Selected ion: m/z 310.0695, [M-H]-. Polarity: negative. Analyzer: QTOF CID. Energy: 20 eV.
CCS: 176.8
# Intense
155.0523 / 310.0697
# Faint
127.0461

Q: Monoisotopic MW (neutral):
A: 311.0762
Q: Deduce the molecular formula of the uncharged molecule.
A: C13H17N3O2S2
Q: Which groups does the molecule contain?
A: ester; methoxy; thioether; thiophene
Q: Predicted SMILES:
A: COC(=O)c1csc(CSc2nnc(C(C)(C)C)[nH]2)c1
